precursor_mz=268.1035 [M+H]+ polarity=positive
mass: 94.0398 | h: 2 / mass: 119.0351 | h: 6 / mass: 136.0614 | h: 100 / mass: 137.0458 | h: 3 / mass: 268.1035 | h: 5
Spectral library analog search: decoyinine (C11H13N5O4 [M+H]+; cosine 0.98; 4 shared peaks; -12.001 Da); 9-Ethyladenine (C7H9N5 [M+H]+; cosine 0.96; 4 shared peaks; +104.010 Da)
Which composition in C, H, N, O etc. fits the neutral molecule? C10H13N5O4
Formula, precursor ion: C10H14N5O4+
Indicative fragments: 136.0614 = protonated adenine
Natural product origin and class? Carbohydrates > Nucleosides > Purine nucleos(t)ides
Compound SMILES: Nc1ncnc2c1ncn2C1OC(CO)C(O)C1O
Which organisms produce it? Crocus sativus, Ophiocordyceps sinensis, Panax ginseng, Isatis tinctoria, among others
Instrument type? Orbitrap ID-X
CE: merged NCE 20/30/60
